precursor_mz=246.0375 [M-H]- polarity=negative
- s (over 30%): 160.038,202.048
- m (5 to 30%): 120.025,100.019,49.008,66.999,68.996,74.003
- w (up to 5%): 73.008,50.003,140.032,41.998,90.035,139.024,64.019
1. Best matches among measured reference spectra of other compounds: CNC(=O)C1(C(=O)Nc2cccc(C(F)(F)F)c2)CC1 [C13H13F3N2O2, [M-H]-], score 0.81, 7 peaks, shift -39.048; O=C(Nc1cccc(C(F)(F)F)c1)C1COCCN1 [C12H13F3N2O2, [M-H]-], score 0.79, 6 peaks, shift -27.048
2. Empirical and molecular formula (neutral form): C10H8F3NO3
3. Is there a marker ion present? 41.998 = cyanate
4. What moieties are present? carboxylic acid; amide; benzene ring; trifluoromethyl
5. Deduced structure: CC(=O)Nc1cc(C(=O)O)cc(C(F)(F)F)c1
6. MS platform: Orbitrap ID-X, MSn scans merged into one pseudo-MS2
7. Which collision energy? merged NCE 20/30/40/60
